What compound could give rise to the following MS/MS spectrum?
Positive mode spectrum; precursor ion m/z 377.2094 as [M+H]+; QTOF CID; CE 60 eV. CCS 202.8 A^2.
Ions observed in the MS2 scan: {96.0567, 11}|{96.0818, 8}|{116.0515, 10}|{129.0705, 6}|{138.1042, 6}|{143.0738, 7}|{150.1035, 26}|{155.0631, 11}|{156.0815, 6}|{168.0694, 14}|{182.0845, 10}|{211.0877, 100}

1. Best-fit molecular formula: C21H24N6O
2. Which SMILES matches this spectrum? C1CCCCc2nnc(CNC(=O)c3cc(C4CC4)nn3-c3ccccc3)n21
